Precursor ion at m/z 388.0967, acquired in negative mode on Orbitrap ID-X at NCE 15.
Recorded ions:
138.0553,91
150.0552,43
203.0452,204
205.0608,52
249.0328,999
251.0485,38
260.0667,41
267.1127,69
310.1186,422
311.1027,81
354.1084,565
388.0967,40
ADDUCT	[M-H]-
CANDIDATE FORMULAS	C18H19N3O5S (-1.5 ppm), C12H22Cl2FN5O4 (+1.8 ppm), C12H24ClN3O7S (+4.2 ppm), C22H19N3S2 (+5.0 ppm); 75 CHNOPSFCl formulas within 5 ppm
FORMULA	C18H19N3O5S
PRECURSOR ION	C18H18N3O5S-
FRAGMENTS	354.1084 C18H16N3O5-; 310.1186 C17H16N3O3-; 249.0328 C11H9N2O3S-
NEUTRAL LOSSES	H2S (hydrogen sulfide) to 354.1084
GROUPS	carboxylic acid, amide, lactam, phenol, primary amine, thioether, benzene ring
SMILES	O=C(O)C1=C(C=CC)CSC2C(NC(=O)C(N)c3ccc(O)cc3)C(=O)N12
NAME	Cefprozil
